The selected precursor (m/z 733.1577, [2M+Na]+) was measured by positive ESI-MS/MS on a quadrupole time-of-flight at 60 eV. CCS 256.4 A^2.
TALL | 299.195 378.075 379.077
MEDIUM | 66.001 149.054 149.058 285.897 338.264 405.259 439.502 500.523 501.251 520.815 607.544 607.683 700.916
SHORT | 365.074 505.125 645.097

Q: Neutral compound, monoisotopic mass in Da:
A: 355.0838
Q: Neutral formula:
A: C14H17N3O6S
Q: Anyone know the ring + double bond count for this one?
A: 8
Q: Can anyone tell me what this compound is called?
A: 2-ethoxy-5-[(5-methoxy-1-methyl-1H-pyrazol-3-yl)sulfamoyl]benzoic acid
Q: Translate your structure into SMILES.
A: CCOc1ccc(S(=O)(=O)Nc2cc(OC)n(C)n2)cc1C(=O)O
